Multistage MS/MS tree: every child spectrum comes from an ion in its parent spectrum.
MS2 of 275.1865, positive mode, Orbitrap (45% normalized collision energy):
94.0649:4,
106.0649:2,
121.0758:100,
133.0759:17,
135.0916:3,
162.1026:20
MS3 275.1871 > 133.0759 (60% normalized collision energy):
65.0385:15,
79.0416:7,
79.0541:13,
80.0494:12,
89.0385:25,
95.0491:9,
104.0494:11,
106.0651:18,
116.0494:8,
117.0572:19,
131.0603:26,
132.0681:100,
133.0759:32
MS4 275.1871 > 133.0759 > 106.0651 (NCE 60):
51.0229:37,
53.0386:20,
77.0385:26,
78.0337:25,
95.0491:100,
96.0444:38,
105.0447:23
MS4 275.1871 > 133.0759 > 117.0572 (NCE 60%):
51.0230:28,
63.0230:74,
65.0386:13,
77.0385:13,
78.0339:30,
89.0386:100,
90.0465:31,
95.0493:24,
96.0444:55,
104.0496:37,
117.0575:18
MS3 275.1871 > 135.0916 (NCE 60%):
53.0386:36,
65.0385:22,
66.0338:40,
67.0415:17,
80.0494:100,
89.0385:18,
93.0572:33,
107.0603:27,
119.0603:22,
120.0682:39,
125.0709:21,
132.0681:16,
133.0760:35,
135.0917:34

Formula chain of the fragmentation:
C15H23N4O+ -(C7H14N2O)-> C8H9N2+ -(CHN)-> C7H8N+
C15H23N4O+ -(C7H14N2O)-> C8H9N2+ -(H2N)-> C8H7N+
C15H23N4O+ -(C7H12N2O)-> C8H11N2+
adduct: [M+H]+
formula: C15H22N4O
smiles: Nc1ccnc2c1CN(CC(=O)NCC1CCC1)CC2
name: 2-(4-amino-5,6,7,8-tetrahydro-1,6-naphthyridin-6-yl)-N-(cyclobutylmethyl)acetamide
